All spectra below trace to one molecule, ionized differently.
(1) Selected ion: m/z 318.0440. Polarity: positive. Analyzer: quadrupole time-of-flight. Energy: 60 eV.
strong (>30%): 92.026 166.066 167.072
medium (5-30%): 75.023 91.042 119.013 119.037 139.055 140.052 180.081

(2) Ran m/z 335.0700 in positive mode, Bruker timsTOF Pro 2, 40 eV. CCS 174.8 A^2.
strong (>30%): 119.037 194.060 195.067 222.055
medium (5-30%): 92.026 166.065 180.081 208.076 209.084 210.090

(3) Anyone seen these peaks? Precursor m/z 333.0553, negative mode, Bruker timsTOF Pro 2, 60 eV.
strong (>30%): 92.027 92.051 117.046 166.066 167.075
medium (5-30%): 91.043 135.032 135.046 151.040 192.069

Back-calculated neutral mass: 334.0633 from 318.0440 as [M+H-NH3]+, 334.0627 from 335.0700 as [M+H]+, 334.0626 from 333.0553 as [M-H]-.
Question: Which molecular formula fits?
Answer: C15H14N2O5S
Question: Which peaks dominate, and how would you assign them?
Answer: from the [M+H-NH3]+ precursor, 119.037 C7H5NO+, 119.013 C7H3O2+, 92.026 C6H4O+, 91.042 C6H5N+, 75.023 C6H3+
Question: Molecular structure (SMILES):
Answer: COC(=O)c1ccc(S(=O)(=O)Nc2ccccc2C(N)=O)cc1
